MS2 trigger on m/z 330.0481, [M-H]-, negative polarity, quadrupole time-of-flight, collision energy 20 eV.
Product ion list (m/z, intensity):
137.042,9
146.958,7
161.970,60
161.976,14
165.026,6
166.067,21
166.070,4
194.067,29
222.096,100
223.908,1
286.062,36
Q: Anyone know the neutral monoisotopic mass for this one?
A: 331.0548
Q: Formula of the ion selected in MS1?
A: C13H16NO5S2-
Q: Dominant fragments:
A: 161.970 C4H4NO2S2-, 146.958 C4H3O2S2-
Q: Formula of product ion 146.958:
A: C4H3O2S2-
Q: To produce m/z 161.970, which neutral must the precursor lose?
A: C9H12O3
Q: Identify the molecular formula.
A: C13H17NO5S2
Q: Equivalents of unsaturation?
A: 6
Q: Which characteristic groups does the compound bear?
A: carboxylic acid; alcohol; sulfonamide; piperidine; thiophene
Q: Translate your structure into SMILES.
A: O=C(O)c1cc(S(=O)(=O)N2CCC(C3(O)CC3)CC2)cs1
